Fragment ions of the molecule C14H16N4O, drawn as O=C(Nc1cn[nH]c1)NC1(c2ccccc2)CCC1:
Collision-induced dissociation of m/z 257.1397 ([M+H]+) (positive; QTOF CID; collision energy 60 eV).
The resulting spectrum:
m_z = 77.0394, I = 261, ann = C6H5+; m_z = 82.0410, I = 35, ann = C3H4N3+; m_z = 91.0550, I = 999, ann = C7H7+; m_z = 102.0476, I = 32, ann = C8H6+; m_z = 103.0549, I = 688, ann = C8H7+; m_z = 110.0361, I = 105, ann = C4H4N3O+; m_z = 115.0548, I = 172, ann = C9H7+; m_z = 116.0626, I = 137, ann = C9H8+; m_z = 127.0551, I = 30, ann = C10H7+; m_z = 128.0624, I = 51, ann = C10H8+; m_z = 129.0702, I = 65, ann = C10H9+; m_z = 131.0865, I = 31, ann = C10H11+
